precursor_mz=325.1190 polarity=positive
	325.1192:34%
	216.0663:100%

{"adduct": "[M+H]+", "candidate_formulas": "C18H22ClFS (+0.8 ppm), C18H16N2O4 (+2.2 ppm), C16H21FN2S2 (-4.0 ppm), C8H18Cl2N10 (+7.5 ppm); 62 CHNOPSFCl formulas within 10 ppm", "formula": "C18H16N2O4", "fragments": "216.0663 C12H10NO3+", "smiles": "c1cc(C(=O)Nc2ccccc2O)ccc1CN1C(=O)CCC1=O", "instrument": "Bruker timsTOF Pro 2", "collision_energy": "20 eV", "ccs": "183.1"}
